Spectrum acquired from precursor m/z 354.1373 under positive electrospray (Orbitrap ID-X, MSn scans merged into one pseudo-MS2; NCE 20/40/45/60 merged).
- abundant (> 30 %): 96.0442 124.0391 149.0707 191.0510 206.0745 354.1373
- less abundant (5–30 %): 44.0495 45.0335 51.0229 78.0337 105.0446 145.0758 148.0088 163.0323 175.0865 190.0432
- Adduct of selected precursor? [M+H]+
- Formula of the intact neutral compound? C18H19N5OS
- SMILES: CCc1cc2c(N3CCN(C(=O)c4ccccn4)CC3)ncnc2s1
